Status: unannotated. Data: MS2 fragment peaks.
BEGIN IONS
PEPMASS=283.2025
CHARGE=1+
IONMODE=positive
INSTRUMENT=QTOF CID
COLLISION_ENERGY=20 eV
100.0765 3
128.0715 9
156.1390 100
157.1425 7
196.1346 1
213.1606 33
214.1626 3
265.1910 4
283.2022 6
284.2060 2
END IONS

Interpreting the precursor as [M+H]+ gives M = 283.2025 - 1.0073, i.e. 282.1952 Da.
Note: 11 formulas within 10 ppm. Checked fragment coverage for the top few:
C8H26N8OS +0.7 ppm, 87%
C15H26N2O3 +3.1 ppm, 93%
C9H27N6O2P +6.8 ppm, 87%
Anyone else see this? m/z 128.0715 fits C6H10NO2+ from C15H26N2O3 but nothing from C8H26N8OS.
Chosen: C15H26N2O3. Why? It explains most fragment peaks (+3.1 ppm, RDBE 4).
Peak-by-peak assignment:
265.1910 C15H25N2O2+, loss of water (H2O)
213.1606 C11H21N2O2+, loss of C4H6O
156.1390 C9H18NO+, loss of C6H9NO2
128.0715 C6H10NO2+, loss of C9H17NO
100.0765 C5H10NO+, loss of C10H17NO2
Possible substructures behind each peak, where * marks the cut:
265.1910 *CCN(CC1(C*)CCCC1)C(=O)CNC(=O)CCC
213.1606 *NCC(=O)N1CCOCC2(CCCC2)C1
156.1390 *N1CCOCC2(CCCC2)C1
128.0715 *C(=O)CNC(=O)CCC
With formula C15H26N2O3, the structure that explains the spectrum is CCCC(=O)NCC(=O)N1CCOCC2(CCCC2)C1.
